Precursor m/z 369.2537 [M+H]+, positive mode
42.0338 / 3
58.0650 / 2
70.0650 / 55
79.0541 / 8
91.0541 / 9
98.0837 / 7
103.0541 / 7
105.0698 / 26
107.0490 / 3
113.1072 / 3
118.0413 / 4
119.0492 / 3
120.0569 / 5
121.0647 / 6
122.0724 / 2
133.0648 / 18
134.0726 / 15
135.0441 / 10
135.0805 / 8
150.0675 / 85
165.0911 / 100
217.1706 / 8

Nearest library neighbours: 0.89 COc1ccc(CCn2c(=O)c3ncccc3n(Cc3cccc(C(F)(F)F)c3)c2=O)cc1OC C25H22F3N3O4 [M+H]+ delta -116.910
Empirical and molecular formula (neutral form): C23H32N2O2
What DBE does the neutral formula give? 9
Assign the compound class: Phenylpropylamines
Structure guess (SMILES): COc1ccc(CCN2CCN(CCCc3ccccc3)CC2)cc1OC
What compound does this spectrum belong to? Cutamesine
MS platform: Orbitrap ID-X
Collision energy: 60% (normalized)
